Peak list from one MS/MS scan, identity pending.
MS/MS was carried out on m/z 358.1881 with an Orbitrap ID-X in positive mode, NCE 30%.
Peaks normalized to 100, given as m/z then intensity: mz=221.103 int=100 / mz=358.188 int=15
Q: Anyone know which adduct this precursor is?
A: [M+H]+
Q: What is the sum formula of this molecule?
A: C18H23N5O3
Q: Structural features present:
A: methoxy, urea, benzene ring, pyrrolidine, pyrimidine
Q: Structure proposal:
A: COc1ccc(NC(=O)Nc2cnc(OC)nc2N2CCCC2)c(C)c1
